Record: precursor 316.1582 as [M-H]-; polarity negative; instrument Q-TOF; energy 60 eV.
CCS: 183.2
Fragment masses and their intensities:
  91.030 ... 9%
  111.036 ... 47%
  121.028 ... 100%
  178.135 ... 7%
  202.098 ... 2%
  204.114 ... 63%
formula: C16H20FN5O
smiles: N(C(=O)Nc1ccncc1F)c1cc(CC2CCCCC2)n[nH]1
